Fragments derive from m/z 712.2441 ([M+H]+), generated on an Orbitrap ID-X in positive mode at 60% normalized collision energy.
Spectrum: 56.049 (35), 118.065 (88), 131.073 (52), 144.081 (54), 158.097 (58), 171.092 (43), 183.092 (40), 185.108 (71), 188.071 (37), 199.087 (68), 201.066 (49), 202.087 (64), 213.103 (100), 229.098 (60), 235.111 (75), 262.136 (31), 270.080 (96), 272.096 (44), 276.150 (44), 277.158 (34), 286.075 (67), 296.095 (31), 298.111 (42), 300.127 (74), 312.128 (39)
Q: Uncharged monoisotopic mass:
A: 711.2379
Q: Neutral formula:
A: C39H39Cl2N5O4
Q: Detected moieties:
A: carboxylic acid, lactam, benzene ring, indole, pyrazole, aryl chloride
Q: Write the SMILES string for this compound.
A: Cc1cc(OCCCc2c3n(c4c(-c5c(C)nn(C)c5C)c(Cl)ccc24)C(C)CN(c2cn(C)c4ccc(C(=O)O)cc24)C3=O)cc(C)c1Cl
